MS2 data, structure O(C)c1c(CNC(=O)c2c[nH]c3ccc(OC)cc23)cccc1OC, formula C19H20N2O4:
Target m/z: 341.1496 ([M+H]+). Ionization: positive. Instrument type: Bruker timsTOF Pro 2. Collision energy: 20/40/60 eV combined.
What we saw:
high (above 30% of base peak)	174.056 [C10H8NO2+],136.052 [C8H8O2+]
mid (5-30%)	151.076 [C9H11O2+],159.032 [C9H5NO2+],135.045 [C8H7O2+],131.037 [C8H5NO+],91.054 [C7H7+],146.061 [C9H8NO+]
low (below 5%)	168.103 [C9H14NO2+],324.123 [C19H18NO4+],341.150 [C19H21N2O4+],203.083 [C11H11N2O2+]
CCS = 183.8
